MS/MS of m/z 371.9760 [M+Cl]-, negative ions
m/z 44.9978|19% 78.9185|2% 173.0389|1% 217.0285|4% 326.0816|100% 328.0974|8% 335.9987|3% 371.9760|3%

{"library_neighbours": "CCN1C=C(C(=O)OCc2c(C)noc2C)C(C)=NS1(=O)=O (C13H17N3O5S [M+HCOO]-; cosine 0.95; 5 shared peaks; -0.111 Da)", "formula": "C13H12BrN3O3", "groups": "amide, pyridine, furan, aryl bromide", "smiles": "O=C(NCCNC(=O)c1ccc(Br)o1)c1cccnc1", "instrument": "Orbitrap ID-X", "collision_energy": "NCE 15"}
